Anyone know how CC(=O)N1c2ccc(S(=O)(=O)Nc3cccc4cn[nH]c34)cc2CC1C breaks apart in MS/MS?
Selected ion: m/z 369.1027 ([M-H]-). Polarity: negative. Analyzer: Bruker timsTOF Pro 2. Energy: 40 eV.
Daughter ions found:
s, 30-100%:
174.0923,238.0546
m, 5-30%:
369.1050
w, 0-5%:
131.0490,190.0860,196.0433,327.0922
